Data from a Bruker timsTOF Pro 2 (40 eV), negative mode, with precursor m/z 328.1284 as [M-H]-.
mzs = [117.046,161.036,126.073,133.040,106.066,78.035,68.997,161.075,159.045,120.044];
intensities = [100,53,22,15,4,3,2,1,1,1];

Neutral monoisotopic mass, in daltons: 329.1351. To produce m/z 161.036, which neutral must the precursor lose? C7H12F3N. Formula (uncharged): C15H18F3N3O2. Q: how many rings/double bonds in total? 7. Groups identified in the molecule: amide, pyridine, pyrrolidine, trifluoromethyl. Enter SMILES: CC1(C)C(C(F)(F)F)CCN1C(=O)CNC(=O)c1cccnc1. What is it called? N-{2-[2,2-dimethyl-3-(trifluoromethyl)pyrrolidin-1-yl]-2-oxoethyl}pyridine-3-carboxamide.
